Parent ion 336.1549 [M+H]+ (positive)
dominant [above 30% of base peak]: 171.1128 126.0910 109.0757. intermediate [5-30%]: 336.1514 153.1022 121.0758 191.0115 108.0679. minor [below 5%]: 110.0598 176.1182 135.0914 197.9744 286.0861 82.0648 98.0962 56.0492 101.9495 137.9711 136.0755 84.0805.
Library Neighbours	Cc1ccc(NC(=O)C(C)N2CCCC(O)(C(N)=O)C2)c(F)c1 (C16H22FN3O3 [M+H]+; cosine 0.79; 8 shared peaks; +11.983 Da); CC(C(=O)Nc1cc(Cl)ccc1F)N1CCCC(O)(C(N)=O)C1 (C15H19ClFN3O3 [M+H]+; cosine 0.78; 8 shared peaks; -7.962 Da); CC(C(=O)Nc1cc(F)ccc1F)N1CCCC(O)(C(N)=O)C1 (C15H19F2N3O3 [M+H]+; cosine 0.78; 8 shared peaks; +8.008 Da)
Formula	C16H21N3O5
Fragments	171.1128 C8H15N2O2+, 126.0910 C7H12NO+, 109.0757 C6H9N2+
Smiles	C1CCC(O)(C(N)=O)CN1C(C)C(=O)Nc1ccc2c(c1)OCO2
Instrument	Orbitrap ID-X
Collision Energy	stepped or merged NCE 20/30/60
